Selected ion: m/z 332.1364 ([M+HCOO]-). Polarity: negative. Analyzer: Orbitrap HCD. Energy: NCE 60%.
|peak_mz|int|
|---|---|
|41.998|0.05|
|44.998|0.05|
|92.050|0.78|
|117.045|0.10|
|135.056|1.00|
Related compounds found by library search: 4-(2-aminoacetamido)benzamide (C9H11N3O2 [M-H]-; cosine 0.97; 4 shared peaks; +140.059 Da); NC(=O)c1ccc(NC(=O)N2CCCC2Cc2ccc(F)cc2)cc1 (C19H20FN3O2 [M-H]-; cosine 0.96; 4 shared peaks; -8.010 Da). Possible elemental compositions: C14H17N5O2 (-0.1 ppm), C9H20F3N5S (-3.3 ppm), C9H17F4N5O (+4.4 ppm); 10 CHNOPSFCl formulas within 5 ppm. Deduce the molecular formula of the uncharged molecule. C14H17N5O2. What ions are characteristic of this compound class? 41.998 = cyanate. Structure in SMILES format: Cc1cc(CNC(=O)Nc2ccc(C(N)=O)cc2)n(C)n1.
